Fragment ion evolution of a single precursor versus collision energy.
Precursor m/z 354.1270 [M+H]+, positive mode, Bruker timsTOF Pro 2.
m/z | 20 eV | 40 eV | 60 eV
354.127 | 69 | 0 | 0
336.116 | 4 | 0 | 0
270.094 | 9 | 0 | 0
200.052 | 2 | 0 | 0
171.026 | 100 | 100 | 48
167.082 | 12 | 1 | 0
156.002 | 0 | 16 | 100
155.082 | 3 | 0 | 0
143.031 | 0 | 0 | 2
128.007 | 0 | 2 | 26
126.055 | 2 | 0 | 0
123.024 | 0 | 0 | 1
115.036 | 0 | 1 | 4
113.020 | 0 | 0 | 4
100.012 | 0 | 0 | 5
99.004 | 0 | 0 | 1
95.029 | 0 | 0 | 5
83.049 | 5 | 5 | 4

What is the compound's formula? C16H17F2N3O4. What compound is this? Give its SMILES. C1CC(CNC(=O)c2c(F)ccc(F)c2OC)C(c2nc(C)no2)O1. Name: 3,6-difluoro-2-methoxy-N-{[(2S,3S)-2-(3-methyl-1,2,4-oxadiazol-5-yl)oxolan-3-yl]methyl}benzamide.
